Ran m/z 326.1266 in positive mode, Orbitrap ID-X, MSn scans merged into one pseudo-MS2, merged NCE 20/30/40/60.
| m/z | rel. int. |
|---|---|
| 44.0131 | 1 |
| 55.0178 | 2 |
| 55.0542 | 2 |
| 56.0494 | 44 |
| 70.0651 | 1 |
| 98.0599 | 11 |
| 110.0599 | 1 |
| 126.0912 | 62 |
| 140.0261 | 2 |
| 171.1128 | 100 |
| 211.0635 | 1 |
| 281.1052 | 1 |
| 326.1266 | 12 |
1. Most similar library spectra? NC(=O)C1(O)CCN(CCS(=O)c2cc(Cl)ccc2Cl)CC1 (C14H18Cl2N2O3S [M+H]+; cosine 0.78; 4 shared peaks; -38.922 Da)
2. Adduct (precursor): [M+H]+
3. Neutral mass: 325.1193
4. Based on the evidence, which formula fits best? C15H20ClN3O3
5. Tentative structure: CC(C(=O)Nc1ccccc1Cl)N1CCC(O)(C(N)=O)CC1
